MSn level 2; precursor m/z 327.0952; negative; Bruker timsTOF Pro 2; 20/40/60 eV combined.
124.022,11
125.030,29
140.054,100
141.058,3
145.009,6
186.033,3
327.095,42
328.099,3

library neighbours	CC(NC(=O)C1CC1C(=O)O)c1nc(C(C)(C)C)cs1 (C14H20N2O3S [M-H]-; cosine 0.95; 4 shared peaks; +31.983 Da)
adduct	[M-H]-
formula	C13H20N4O2S2
smiles	CC(NS(=O)(=O)c1cnn(C)c1)c1nc(C(C)(C)C)cs1
